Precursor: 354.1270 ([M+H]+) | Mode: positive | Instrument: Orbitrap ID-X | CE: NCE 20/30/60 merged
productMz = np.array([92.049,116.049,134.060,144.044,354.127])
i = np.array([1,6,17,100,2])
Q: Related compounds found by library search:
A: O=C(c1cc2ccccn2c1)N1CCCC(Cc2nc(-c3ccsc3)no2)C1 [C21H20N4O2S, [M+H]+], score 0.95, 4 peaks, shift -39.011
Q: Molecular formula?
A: C19H19N3O2S
Q: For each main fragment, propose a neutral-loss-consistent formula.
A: 144.044 C9H6NO+, 116.049 C8H6N+
Q: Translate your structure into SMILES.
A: O=C(Cc1ccsc1)NC1CCN(C(=O)c2ccc3cc[nH]c3c2)C1
